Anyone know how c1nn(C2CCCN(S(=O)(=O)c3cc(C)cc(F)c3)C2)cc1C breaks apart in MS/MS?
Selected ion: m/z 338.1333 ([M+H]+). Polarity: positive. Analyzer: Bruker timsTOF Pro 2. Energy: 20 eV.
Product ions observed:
m/z = 338.1339 relInt = 70 ann = C16H21FN3O2S+
m/z = 256.0809 relInt = 100 ann = C12H15FNO2S+
m/z = 202.0336 relInt = 23 ann = C8H9FNO2S+
m/z = 173.0072 relInt = 5 ann = C7H6FO2S+
